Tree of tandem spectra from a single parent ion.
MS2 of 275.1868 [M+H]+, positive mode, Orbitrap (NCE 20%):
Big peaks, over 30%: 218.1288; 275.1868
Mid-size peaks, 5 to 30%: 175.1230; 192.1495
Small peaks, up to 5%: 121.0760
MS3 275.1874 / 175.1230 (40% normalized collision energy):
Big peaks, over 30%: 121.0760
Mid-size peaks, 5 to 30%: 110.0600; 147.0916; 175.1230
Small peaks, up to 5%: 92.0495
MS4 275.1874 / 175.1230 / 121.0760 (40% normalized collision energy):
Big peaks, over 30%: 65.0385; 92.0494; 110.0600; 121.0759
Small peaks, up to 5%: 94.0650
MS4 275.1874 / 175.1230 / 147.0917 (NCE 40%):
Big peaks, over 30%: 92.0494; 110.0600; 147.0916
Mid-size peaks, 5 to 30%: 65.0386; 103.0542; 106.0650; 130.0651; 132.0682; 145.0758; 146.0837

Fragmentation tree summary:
C15H23N4O+, minus C4H8N2O gives C11H15N2+, minus C4H6 gives C7H9N2+
C15H23N4O+, minus C4H8N2O gives C11H15N2+, minus C2H4 gives C9H11N2+
- Give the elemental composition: C15H22N4O
- Canonical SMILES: Cc1cccc(N2CCC(NC(=O)NC3CC3)CC2)n1
